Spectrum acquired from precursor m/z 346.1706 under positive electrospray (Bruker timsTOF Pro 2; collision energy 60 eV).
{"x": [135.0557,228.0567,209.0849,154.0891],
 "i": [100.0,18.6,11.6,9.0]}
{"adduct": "[M+H]+", "formula": "C17H23N5OS", "smiles": "CCc1nc(CN2CCN(C(=O)Nc3ccncc3C)CC2)cs1"}
